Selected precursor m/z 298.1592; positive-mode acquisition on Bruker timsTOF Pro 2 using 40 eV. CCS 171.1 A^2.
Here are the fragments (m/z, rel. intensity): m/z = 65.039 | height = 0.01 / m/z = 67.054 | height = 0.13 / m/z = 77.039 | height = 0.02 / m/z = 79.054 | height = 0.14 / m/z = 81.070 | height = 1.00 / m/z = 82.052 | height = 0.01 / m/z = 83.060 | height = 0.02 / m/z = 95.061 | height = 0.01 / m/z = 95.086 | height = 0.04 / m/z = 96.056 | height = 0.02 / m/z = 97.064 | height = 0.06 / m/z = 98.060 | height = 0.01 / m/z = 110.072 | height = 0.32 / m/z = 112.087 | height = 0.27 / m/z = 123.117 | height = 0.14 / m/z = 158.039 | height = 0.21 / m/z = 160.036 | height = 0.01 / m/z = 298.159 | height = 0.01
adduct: [M+H]+
formula: C14H23N3O2S
smiles: c1cn(C)nc1N(C)S(=O)(=O)CC12CCC(CC1)CC2
